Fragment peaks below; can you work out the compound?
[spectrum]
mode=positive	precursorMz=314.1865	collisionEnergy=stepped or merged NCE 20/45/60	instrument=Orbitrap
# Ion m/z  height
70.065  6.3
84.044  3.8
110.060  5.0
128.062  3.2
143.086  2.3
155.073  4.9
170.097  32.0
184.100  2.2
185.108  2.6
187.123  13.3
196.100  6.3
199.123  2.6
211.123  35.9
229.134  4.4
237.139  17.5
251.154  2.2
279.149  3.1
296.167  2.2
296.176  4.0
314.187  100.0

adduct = [M+H]+
formula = C18H23N3O2
smiles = c1(C)c(C)cc(C)c2ccnc(N3CC(O)C(CC(N)=O)C3)c12
